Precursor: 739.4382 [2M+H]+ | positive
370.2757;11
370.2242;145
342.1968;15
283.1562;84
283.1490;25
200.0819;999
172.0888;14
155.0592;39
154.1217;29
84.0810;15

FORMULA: C20H27N5O2
PRECURSOR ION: C40H55N10O4+
FRAGMENTS: 370.2242 C20H28N5O2+, 283.1562 C16H19N4O+, 200.0819 C11H10N3O+
RDBE: 10
SMILES: CC1C(N2CCOCC2)CCN1C(=O)c1cccc(Nc2cnn(C)c2)c1
INSTRUMENT: Bruker timsTOF Pro 2
COLLISION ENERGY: 60 eV
CCS: 274.4
